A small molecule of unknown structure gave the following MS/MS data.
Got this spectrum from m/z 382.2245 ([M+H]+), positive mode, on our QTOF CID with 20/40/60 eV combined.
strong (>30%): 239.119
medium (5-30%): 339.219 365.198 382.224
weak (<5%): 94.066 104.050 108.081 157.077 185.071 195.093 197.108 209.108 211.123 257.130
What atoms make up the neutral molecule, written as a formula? C21H27N5O2
In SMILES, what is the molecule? NC(=O)NC1CCN(C(=O)c2nc(-c3ccccc3)n3c2CCCCC3)CC1
